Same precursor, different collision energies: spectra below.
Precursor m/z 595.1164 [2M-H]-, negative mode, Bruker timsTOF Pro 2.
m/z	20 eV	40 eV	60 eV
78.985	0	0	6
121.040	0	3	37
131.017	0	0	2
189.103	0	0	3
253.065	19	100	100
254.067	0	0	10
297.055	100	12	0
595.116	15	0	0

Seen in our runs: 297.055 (C12H13N2O5S-) tops the low-energy scan, 253.065 (C11H13N2O3S-) tops the high-energy scan.
Key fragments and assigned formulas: 297.055 C12H13N2O5S-; 253.065 C11H13N2O3S-; 121.040 C6H5N2O-. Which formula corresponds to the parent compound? C12H14N2O5S. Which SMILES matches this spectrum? O=C(O)c1cccc(C(=O)NC2CCCS(=O)(=O)C2)n1. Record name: 6-[(1,1-dioxo-1lambda6-thian-3-yl)carbamoyl]pyridine-2-carboxylic acid.
